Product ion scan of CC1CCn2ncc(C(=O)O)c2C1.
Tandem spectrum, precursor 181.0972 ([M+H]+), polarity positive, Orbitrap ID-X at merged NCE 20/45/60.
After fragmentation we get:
MZ: [181.0971, 81.0445, 121.0395, 69.0445, 135.0916, 125.0344, 95.0602, 80.0492]
relInt: [1000, 137, 127, 113, 107, 104, 66, 65]
assignment: ["C9H13N2O2+", "C4H5N2+", "C6H5N2O+", "C3H5N2+", "C8H11N2+", "C5H5N2O2+", "C5H7N2+", null]
